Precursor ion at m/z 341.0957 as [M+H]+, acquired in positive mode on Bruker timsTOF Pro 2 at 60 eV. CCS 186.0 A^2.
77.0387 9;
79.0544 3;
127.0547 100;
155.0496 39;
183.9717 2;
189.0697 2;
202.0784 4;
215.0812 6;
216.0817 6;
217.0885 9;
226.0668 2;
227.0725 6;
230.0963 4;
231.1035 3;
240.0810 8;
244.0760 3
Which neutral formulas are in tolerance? C18H16N2O3S (+0.8 ppm), C13H19F2O6P (-0.9 ppm), C15H15ClF2N4O (-5.4 ppm), C7H17Cl2F3N8 (-6.2 ppm); 96 CHNOPSFCl formulas within 10 ppm
Composition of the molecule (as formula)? C18H16N2O3S
Determine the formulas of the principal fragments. 240.0810 C18H10N+; 216.0817 C16H10N+; 155.0496 C11H7O+; 127.0547 C10H7+; 77.0387 C6H5+
Key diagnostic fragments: 77.0387 = phenyl
Report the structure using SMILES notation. Cc1ccc(NC(=O)c2ccc3ccccc3c2)cc1S(N)(=O)=O
